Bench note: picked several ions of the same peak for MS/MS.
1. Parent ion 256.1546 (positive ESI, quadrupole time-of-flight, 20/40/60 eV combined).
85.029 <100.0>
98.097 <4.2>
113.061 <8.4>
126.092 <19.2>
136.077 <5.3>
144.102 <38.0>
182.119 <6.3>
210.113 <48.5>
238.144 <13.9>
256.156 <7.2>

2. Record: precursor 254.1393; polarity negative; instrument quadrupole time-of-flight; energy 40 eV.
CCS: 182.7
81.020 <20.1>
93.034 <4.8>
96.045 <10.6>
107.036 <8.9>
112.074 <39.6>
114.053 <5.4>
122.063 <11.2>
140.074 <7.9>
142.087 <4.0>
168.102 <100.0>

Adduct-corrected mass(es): 255.1473 from 256.1546 as [M+H]+; 255.1466 from 254.1393 as [M-H]-.
1. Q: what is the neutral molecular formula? C13H21NO4
2. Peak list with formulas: from the [M-H]- precursor, 168.102 C9H14NO2-; 142.087 C7H12NO2-; 122.063 C7H8NO-; 96.045 C5H6NO-; 93.034 C6H5O-
3. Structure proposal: CCOC1CC1C(=O)N(CC(C)C(=O)O)C1CC1
